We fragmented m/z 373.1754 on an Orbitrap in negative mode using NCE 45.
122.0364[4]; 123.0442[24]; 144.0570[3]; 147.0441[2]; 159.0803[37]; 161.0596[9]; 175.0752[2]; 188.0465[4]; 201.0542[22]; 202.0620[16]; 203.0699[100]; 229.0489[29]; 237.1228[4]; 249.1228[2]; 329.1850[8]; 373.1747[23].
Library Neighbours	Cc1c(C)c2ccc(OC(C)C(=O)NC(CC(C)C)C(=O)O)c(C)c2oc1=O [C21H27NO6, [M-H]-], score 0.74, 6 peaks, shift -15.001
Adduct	[M-H]-
Formula	C20H26N2O5
Fragments	329.1850 C19H25N2O3-; 229.0489 C13H9O4-; 203.0699 C12H11O3-; 202.0620 C12H10O3-; 201.0542 C12H9O3-; 188.0465 C11H8O3-; 161.0596 C10H9O2-; 159.0803 C11H11O-
Smiles	Cc1c(CC(=O)NCCCN2CCOCC2)c(=O)oc2c(C)c(O)ccc12
